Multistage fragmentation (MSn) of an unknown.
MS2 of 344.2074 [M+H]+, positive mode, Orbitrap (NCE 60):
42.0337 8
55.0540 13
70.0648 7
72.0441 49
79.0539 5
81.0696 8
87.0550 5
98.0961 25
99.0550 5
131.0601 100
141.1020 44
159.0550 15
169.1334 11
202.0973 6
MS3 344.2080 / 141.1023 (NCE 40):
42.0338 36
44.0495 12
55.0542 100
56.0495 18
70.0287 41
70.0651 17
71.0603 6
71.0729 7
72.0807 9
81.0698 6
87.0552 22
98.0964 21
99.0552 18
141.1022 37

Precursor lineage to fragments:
C18H26N5O2+, minus C11H13N3O gives C7H13N2O+
Q: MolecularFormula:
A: C18H25N5O2
Q: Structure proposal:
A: [nH]1nc2ccccc2c1CC(=O)N1CCN(C(=O)N(C)C)CC1(C)C
